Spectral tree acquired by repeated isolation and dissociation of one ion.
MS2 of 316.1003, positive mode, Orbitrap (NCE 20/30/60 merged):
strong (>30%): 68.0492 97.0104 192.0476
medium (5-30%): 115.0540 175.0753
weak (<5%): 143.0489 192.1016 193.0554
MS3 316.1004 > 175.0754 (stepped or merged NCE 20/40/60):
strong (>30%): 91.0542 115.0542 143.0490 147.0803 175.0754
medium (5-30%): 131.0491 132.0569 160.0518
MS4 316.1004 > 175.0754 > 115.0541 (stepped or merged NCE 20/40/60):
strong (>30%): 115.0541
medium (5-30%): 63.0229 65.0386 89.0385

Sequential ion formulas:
C17H18NO3S+ -(C6H7NOS)-> C11H11O2+ -(C2H4O2)-> C9H7+
ADDUCT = [M+H]+
FORMULA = C17H17NO3S
SMILES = COc1ccccc1OCC#CCNC(=O)Cc1cccs1
